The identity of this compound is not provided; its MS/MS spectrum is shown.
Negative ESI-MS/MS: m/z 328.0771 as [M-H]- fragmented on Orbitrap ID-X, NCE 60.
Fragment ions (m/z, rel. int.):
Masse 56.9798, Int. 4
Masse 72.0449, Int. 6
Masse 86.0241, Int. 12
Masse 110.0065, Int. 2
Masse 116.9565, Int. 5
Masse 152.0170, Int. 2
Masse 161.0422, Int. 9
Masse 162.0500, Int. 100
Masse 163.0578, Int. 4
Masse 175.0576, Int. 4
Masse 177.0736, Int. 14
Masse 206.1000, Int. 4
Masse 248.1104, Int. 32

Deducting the [M-H]- adduct from the precursor gives 328.0771 + 1.0073 = 329.0844 Da.
Against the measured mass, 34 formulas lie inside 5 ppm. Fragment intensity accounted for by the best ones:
C9H21ClN5O2PS +0.5 ppm, 84%
C8H17ClFN7O2S +2.1 ppm, 84%
C14H20NO4PS -2.1 ppm, 100%
C15H20ClNO3S -2.6 ppm, 100%
Both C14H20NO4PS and C15H20ClNO3S rationalize the MS/MS pattern to the same extent, and the correct formula is C15H20ClNO3S (-2.6 ppm, RDBE 6).
Candidate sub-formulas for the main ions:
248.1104 C14H18NOS-, loss of CHClO2
177.0736 C11H13S-, loss of C4H6ClNO3
162.0500 C10H10S-, loss of C5H9ClNO3
161.0422 C10H9S-, loss of C5H10ClNO3
116.9565 C4H2ClS-, loss of C11H17NO3
86.0241 C3H4NO2-, loss of C12H15ClOS
72.0449 C3H6NO-, loss of C12H13ClO2S
Explained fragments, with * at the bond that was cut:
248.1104 *CN(CC1(c2ccc(*)s2)CCCCC1)C(C)=O
177.0736 *CC1(c2ccc(*)s2)CCCCC1
162.0500 *c1ccc(C2(*)CCCCC2)s1
161.0422 *c1ccc(C2(*)CCCCC2)s1
The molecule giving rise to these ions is CC(=O)N(CC(=O)O)CC1(c2ccc(Cl)s2)CCCCC1 (C15H20ClNO3S).
